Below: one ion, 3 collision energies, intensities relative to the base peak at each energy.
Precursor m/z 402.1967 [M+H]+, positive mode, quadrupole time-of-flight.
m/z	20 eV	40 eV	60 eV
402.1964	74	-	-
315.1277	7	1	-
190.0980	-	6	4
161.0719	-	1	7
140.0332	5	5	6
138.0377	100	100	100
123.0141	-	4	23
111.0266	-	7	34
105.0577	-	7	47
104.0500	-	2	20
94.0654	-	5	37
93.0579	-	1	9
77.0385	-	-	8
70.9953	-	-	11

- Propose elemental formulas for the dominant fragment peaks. 138.0377 C7H8NS+, 123.0141 C6H5NS+, 105.0577 C7H7N+, 104.0500 C7H6N+
- Formula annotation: C20H27N5O2S
- Inferred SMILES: O=C(c1cnn2c1CC(CNCc1cnc(C3CC3)s1)CC2)N1CCOCC1
